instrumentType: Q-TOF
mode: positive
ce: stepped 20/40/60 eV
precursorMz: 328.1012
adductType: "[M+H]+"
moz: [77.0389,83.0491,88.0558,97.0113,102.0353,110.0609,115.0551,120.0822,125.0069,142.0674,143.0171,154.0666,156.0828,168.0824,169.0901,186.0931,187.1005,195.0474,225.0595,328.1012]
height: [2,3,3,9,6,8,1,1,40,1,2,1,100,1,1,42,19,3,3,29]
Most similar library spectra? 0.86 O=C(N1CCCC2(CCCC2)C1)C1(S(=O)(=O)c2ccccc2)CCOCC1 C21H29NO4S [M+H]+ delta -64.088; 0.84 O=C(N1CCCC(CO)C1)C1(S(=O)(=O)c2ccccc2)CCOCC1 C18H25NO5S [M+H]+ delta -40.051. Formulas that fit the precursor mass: C15H18FNO4S (-0.4 ppm), C8H18FN7O2S2 (-2.5 ppm), C8H15F2N7O3S (+4.3 ppm), C10H21N3O5S2 (+5.1 ppm), C13H24Cl2NO2P (+5.4 ppm); 60 CHNOPSFCl formulas within 10 ppm. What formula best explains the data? C15H18FNO4S. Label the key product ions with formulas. 187.1005 C9H14FNO2+, 186.0931 C9H13FNO2+, 156.0828 C8H11FNO+. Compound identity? 1-[4-(benzenesulfonyl)oxane-4-carbonyl]-3-fluoroazetidine. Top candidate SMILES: O=C(N1CC(F)C1)C1(S(=O)(=O)c2ccccc2)CCOCC1.
